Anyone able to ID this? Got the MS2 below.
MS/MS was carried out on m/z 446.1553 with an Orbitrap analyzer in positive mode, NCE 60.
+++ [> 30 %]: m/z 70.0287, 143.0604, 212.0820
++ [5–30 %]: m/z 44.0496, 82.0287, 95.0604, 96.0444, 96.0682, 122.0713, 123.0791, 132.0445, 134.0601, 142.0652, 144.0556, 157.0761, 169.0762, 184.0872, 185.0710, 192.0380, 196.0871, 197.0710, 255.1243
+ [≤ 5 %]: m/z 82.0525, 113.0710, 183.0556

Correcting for [M+H]+, the parent compound comes out at 446.1553 - 1.0073 = 445.1480 Da.
Elemental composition C20H18F3N7O2 (+1.4 ppm, RDBE 14), picked from 110 formulas within 5 ppm.
My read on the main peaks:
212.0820 C12H10N3O+, loss of C8H9F3N4O
196.0871 C12H10N3+, loss of C8H9F3N4O2
184.0872 C11H10N3+, loss of C9H9F3N4O2
143.0604 C9H7N2+, loss of C11H12F3N5O2
134.0601 C8H8NO+, loss of C12H11F3N6O
122.0713 C6H8N3+, loss of C14H11F3N4O2
44.0496 C2H6N+, loss of C18H13F3N6O2
Fragment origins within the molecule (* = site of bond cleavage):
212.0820 *c1cc(Oc2ccc3c(ccn3*)c2)ncn1
134.0601 *Oc1ccc2c(ccn2*)c1
122.0713 *c1cc(CNC)ncn1
These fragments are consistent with Acrizanib, C20H18F3N7O2 (CNCc1cc(Oc2ccc3c(ccn3C(=O)Nc3cc(C(F)(F)F)n(C)n3)c2)ncn1).
